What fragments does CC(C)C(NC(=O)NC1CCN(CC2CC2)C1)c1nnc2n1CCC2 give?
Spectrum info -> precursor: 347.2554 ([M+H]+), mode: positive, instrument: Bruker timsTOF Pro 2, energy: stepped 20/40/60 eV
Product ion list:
- tall, above 30% of base peak: 207.1245 [C10H15N4O+]	164.1186 [C9H14N3+]	110.0714 [C5H8N3+]	181.1452 [C9H17N4+]	347.2562 [C18H31N6O+]	141.1390 [C8H17N2+]
- medium, 5-30%: 167.1184 [C9H15N2O+]
